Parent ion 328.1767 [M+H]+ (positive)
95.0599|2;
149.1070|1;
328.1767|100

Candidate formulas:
C17H21N5O2 (-0.3 ppm), C12H21F4N5O (+3.7 ppm), C16H25NO6 (+3.8 ppm); 14 CHNOPSFCl formulas within 5 ppm
Which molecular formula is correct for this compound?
C17H21N5O2
What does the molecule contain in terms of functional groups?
amide; pyrrolidine; pyrazole; pyrimidine
Q: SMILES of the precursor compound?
Cn1cc(CC2CCN(C(=O)c3cc(=O)[nH]c(C4CC4)n3)C2)cn1
What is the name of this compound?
2-cyclopropyl-6-{3-[(1-methyl-1H-pyrazol-4-yl)methyl]pyrrolidine-1-carbonyl}-3,4-dihydropyrimidin-4-one
Which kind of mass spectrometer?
Orbitrap ID-X
Collision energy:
NCE 20%
